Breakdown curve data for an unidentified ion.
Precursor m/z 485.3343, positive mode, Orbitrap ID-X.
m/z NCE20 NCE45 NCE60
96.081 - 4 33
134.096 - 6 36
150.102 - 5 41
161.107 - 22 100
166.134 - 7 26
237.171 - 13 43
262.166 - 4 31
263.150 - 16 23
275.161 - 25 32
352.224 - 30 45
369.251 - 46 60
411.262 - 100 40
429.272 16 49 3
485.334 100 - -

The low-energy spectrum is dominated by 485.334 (C25H41N8O2+), the high-energy spectrum by 161.107 (C10H13N2+).
Adduct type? [M+H]+
Note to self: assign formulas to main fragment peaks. 429.272 C21H33N8O2+; 411.262 C21H31N8O+; 369.251 C19H29N8+; 352.224 C19H26N7+; 275.161 C13H19N6O+; 262.166 C13H20N5O+; 237.171 C12H21N4O+; 166.134 C9H16N3+
Elemental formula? C25H40N8O2
Identify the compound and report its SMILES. CC(=O)NC1CC(NC(C)(C)C)CCC1N1CCC(Nc2ncnc3cc(C(C)(C)C)nn23)C1=O
